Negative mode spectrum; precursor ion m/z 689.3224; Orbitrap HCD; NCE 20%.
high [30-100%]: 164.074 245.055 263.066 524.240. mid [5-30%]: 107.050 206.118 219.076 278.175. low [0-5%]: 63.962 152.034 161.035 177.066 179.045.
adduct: [M-H]-
formula: C34H50N4O9S
precursor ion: C34H49N4O9S-
fragments: 524.240 C28H34N3O7-, 63.962 O2S-
class: Phenylpropanoids and polyketides > Macrolide lactams
smiles: CCN(CC)CCS(=O)(=O)C1CCN2C(=O)c3coc(n3)CC(=O)CC(O)C=C(C)C=CCNC(=O)C=CC(C)C(C(C)C)OC(=O)C12
name: Dalfopristin
